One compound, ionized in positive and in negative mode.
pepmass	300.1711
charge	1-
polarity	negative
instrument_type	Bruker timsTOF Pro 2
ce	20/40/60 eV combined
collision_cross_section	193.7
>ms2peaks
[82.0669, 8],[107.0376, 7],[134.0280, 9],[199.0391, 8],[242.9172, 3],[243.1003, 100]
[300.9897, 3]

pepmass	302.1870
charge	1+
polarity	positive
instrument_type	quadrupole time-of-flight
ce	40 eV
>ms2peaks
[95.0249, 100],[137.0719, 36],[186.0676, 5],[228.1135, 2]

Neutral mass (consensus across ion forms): 301.1784 from 300.1711 as [M-H]-, 301.1797 from 302.1870 as [M+H]+
Formula	C17H23N3O2
Fragments	from the [M+H]+ precursor, 186.0676 C10H8N3O+; 137.0719 C7H9N2O+; 95.0249 C4H3N2O+
Smiles	CCC(C)Oc1ccc(NC(=O)c2ccn(C(C)C)n2)cc1
